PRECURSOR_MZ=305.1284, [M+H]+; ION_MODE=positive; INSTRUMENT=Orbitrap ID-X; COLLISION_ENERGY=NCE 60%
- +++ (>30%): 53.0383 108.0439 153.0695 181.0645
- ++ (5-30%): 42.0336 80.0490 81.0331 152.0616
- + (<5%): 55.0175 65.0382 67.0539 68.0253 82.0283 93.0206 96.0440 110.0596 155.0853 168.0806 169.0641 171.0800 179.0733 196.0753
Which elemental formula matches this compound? C19H16N2O2
Putative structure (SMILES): N(N=C(C)c1ccco1)C(=O)c1ccc(-c2ccccc2)cc1
